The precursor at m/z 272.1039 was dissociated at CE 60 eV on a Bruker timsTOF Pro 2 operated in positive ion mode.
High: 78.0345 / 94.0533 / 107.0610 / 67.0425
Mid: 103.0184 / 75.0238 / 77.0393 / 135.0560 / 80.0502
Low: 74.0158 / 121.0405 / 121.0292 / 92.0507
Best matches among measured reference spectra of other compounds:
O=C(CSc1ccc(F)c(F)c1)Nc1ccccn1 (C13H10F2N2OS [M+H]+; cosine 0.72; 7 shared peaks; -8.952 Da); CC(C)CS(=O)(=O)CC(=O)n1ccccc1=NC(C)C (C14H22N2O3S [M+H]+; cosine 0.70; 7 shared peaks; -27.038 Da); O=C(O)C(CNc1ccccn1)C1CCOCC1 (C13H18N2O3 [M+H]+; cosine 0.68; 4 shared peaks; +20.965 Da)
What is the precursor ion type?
[M+H]+
State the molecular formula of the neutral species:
C14H13N3O3
Label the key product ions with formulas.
107.0610 C6H7N2+, 103.0184 C7H3O+, 94.0533 C5H6N2+, 78.0345 C5H4N+, 75.0238 C6H3+
If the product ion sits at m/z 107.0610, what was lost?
C8H7NO3
Output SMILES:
NC(=O)c1ccc(OCC(=O)Nc2ccccn2)cc1
Name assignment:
4-{[(pyridin-2-yl)carbamoyl]methoxy}benzamide
